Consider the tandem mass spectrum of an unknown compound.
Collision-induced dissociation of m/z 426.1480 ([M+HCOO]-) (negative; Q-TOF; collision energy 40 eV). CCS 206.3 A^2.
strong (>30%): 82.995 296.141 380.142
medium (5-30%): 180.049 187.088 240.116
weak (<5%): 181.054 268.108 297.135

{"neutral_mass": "381.1511", "precursor_ion": "C22H24N3O4S-", "fragments": "380.142 C21H22N3O2S-, 296.141 C17H18N3O2-, 240.116 C14H14N3O-, 187.088 C11H11N2O-, 82.995 C4H3S-", "neutral_losses": "CH2O2 (formic acid from the adduct) to 380.142", "formula": "C21H23N3O2S", "rdbe": "12", "groups": "amide; benzene ring; indole; piperidine; thiophene", "smiles": "CCn1cc(C(=O)N2CCC(NC(=O)c3ccsc3)CC2)c2ccccc21", "name": "N-[1-(1-ethyl-1H-indole-3-carbonyl)piperidin-4-yl]thiophene-3-carboxamide"}
